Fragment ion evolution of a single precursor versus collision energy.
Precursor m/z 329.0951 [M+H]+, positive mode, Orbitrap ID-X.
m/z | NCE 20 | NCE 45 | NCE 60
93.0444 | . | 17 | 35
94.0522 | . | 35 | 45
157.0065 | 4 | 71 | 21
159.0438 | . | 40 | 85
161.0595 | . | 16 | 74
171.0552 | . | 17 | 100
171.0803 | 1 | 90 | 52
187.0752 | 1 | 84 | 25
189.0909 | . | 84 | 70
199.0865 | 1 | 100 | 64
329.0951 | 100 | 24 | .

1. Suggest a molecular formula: C17H16N2O3S
2. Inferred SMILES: CCOc1ccc2cc(S(=O)(=O)Nc3ccncc3)ccc2c1
